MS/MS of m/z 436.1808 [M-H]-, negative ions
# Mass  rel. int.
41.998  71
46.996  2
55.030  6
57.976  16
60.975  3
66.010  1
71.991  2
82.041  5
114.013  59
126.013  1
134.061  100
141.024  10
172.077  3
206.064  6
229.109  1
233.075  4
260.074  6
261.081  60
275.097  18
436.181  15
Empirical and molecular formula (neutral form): C23H27N5O2S
Compute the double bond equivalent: 13
Enter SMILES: CCc1cccc(C)c1NC(=O)CSc1nnc(CNC(=O)c2cccc(C)c2)n1C
Instrument: Orbitrap ID-X, MSn scans merged into one pseudo-MS2
Collision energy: merged NCE 20/30/40/60
